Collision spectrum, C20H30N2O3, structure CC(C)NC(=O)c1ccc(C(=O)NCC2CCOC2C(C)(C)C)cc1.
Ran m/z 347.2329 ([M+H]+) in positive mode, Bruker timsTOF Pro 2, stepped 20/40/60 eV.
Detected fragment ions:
big peaks | 190.087 [C11H12NO2+]
mid-size peaks | 207.113 [C11H15N2O2+] 103.018 [C7H3O+] 347.233 [C20H31N2O3+] 219.113 [C12H15N2O2+] 134.097 [C9H12N+] 105.034 [C7H5O+]
small peaks | 148.040 [C8H6NO2+] 147.068 [C9H9NO+] 119.075 [C8H9N+] 123.117 [C9H15+] 81.070 [C6H9+]
CCS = 198.1
